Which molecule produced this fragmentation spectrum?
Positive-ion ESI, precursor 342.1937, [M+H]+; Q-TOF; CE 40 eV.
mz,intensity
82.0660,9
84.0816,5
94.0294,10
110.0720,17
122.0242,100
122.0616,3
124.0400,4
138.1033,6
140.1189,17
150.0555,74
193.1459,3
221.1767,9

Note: [M+H]+ assumed; M = 342.1937 - 1.0073 = 341.1864 Da.
Mass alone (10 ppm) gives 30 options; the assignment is C18H23N5O2, error +3.7 ppm, RDBE 10.
Top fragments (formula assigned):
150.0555 C8H8NO2+, loss of C10H16N4
122.0242 C6H4NO2+, loss of C12H20N4
110.0720 C5H8N3+, loss of C13H16N2O2
94.0294 C5H4NO+, loss of C13H20N4O
82.0660 C5H8N+, loss of C13H16N4O2
Cleavage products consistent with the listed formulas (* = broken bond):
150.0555 *C(=O)c1cccnc1OCC
122.0242 *Oc1ncccc1C(*)=O
110.0720 *N(C)c1cccnn1
94.0294 *Oc1ncccc1*
Verdict: CCOc1ncccc1C(=O)N1CCC(N(C)c2cccnn2)CC1 (formula C18H23N5O2).
